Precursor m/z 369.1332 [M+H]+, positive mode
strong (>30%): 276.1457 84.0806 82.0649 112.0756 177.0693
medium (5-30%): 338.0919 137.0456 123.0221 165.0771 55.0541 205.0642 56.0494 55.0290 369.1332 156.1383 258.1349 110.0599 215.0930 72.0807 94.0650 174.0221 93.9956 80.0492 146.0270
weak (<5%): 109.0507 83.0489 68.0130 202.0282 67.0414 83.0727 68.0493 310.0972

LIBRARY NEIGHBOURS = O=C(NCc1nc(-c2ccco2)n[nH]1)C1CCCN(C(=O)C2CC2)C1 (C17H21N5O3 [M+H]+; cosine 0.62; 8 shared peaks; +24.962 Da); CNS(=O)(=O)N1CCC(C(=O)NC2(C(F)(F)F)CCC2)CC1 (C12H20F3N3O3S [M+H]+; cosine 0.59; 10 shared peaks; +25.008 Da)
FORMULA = C14H20N6O4S
PRECURSOR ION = C14H21N6O4S+
FRAGMENTS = 276.1457 C13H18N5O2+; 84.0806 C5H10N+; 82.0649 C5H8N+
SMILES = CCOc1cnc(-c2noc(C3CCN(S(=O)(=O)NC)CC3)n2)cn1
INSTRUMENT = Orbitrap ID-X, MSn scans merged into one pseudo-MS2
COLLISION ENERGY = merged NCE 20/30/40/60
